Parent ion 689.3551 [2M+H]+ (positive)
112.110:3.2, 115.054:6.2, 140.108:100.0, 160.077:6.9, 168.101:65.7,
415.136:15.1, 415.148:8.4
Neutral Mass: 344.1736
Formula: C19H24N2O4
Fragments: 168.101 C9H14NO2+, 160.077 C10H10NO+, 140.108 C8H14NO+
Smiles: C1CCCCC(=O)N(CC(=O)NC2CC(C(=O)O)c3ccccc32)C1
Instrument: Bruker timsTOF Pro 2
Collision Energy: 60 eV
Ccs: 256.1
